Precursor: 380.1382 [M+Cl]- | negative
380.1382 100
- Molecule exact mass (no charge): 345.1689
- Which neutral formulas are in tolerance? C18H23N3O4 (-0.2 ppm), C14H27F3NO3P (+2.1 ppm), C11H23N9O2S (-2.2 ppm), C19H19N7 (-4.0 ppm), C21H22F3N (-4.7 ppm); 26 CHNOPSFCl formulas within 5 ppm
- Top-ranked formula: C18H23N3O4
- Instrument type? Orbitrap ID-X
- Which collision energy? merged NCE 15/20/60
